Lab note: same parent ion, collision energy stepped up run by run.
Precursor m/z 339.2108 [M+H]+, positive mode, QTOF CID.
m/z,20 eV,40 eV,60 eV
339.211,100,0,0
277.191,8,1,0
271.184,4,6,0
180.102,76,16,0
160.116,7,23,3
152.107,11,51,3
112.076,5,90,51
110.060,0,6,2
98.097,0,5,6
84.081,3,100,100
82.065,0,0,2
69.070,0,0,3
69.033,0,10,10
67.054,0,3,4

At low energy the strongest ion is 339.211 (C18H31N2O2S+), but at high energy 84.081 (C5H10N+) outgrows it.
- Determine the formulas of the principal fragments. 180.102 C10H14NO2+, 160.116 C8H18NS+, 152.107 C9H14NO+, 112.076 C6H10NO+, 84.081 C5H10N+
- Which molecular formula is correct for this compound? C18H30N2O2S
- Suggested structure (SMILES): C1(SCC)CCC(N(C)C(=O)C2CCCN(C(=O)C3CC3)C2)C1
